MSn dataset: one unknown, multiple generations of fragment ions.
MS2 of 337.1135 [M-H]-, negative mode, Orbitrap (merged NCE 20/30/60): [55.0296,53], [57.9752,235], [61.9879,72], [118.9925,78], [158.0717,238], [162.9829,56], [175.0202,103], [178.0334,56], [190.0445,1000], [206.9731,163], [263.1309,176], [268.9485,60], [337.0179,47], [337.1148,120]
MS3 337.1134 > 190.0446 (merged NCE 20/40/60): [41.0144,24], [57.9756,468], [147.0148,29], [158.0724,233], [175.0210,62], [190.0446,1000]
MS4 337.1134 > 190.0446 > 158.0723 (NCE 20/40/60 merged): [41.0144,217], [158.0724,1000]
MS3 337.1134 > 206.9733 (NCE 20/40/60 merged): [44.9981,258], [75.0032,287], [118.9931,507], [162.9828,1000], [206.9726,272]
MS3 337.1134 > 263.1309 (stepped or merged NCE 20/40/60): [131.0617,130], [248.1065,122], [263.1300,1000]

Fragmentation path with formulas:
C18H17N4OS- -(C9H9NO)-> C9H8N3S- -(S)-> C9H8N3-
Empirical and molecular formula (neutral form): C18H18N4OS. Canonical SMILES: Cc1ccc(NC(=O)CSc2nnc(-c3ccccc3)n2C)cc1.
